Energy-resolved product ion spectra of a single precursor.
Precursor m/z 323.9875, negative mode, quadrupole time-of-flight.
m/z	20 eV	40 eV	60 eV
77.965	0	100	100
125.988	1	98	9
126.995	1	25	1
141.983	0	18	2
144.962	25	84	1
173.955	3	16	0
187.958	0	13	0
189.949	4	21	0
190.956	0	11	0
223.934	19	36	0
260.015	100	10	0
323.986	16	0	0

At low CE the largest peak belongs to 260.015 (C10H11ClNO3S-); by high CE, 77.965 (NO2S-) is largest.
adduct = [M-H]-
fragments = 260.015 C10H11ClNO3S-, 223.934 C6H4Cl2NO2S-, 187.958 C6H3ClNO2S-, 144.962 C6H3Cl2-, 77.965 NO2S-
formula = C11H13Cl2NO4S
smiles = S(=O)(=O)(NC(C(=O)O)C(C)C)c1c(Cl)cccc1Cl
